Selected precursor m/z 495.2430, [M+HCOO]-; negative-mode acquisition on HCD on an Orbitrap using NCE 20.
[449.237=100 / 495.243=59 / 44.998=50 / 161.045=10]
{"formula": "C21H38O10", "class": "Prenol lipids / Terpene glycosides", "np_class": "Terpenoids / Sesquiterpenoids", "groups": "alcohol; glycoside", "smiles": "CC(C)(OC1OC(CO)C(O)C(O)C1O)C1CCC(O)(CO)C2CC(O)C(C)(O)C2C1", "name": "Atractyloside B", "reported_from": "Atractylodes lancea, Atractylodes japonica and others"}
